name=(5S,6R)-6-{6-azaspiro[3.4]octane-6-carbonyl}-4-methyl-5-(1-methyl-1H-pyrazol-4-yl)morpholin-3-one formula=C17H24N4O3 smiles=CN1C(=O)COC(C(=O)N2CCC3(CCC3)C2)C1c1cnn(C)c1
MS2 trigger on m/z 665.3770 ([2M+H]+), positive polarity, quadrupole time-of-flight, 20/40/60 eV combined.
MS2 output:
(333.193 100)(C17H25N4O3+)  (95.086 14)(C7H11+)  (138.092 14)(C8H12NO+)  (274.155 8)(C15H20N3O2+)  (222.088 5)(C10H12N3O3+)  (194.095 4)  (112.113 3)(C7H14N+)  (109.065 2)(C7H9O+).
